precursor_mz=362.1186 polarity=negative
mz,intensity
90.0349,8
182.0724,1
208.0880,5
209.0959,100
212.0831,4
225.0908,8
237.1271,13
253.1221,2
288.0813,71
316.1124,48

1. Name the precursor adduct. [M+HCOO]-
2. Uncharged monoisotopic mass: 317.1198
3. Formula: C16H19N3O2S
4. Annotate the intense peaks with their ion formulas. 316.1124 C16H18N3O2S-, 288.0813 C14H14N3O2S-, 90.0349 C6H4N-
5. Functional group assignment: sulfone, aniline nitrogen, benzene ring, pyrimidine
6. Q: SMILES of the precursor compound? Cc1nc(Nc2ccc(S(C)(=O)=O)cc2)cc(C2CCC2)n1
7. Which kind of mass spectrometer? Orbitrap ID-X, MSn scans merged into one pseudo-MS2
8. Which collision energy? stepped or merged NCE 20/30/40/60
